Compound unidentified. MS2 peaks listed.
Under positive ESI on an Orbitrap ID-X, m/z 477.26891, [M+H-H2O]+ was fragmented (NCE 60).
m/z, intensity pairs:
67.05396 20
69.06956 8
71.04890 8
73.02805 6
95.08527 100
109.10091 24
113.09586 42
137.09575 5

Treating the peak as [M+H-H2O]+ leaves a neutral of 477.26891 + 17.0033 = 494.2722 Da.
Candidates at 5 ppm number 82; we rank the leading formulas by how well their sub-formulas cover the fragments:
C17H35FN10O6 -0.6 ppm, 100%
C23H42O11 -1.0 ppm, 100%
C28H44ClO3P +1.1 ppm, 100%
C22H37F3N4O5 +1.2 ppm, 100%
C20H34N10O5 +1.7 ppm, 100%
Result: C23H42O11 (-1.0 ppm, RDBE 3). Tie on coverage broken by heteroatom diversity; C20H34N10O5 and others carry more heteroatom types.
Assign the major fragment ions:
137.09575 C9H13O+, loss of C14H28O9
113.09586 C7H13O+, loss of C16H28O9
109.10091 C8H13+, loss of C15H28O10
95.08527 C7H11+, loss of C16H30O10
73.02805 C3H5O2+, loss of C20H36O8
71.04890 C4H7O+, loss of C19H34O9
69.06956 C5H9+, loss of C18H32O10
67.05396 C5H7+, loss of C18H34O10
The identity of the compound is CCC(C)C(CC(O)CC(=O)O)OC(=O)CC(O)CC(OC1OC(CO)C(O)C1O)C(C)CC, formula C23H42O11.
Any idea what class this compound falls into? Organic oxygen compounds > Organooxygen compounds > Carbohydrates and carbohydrate conjugates
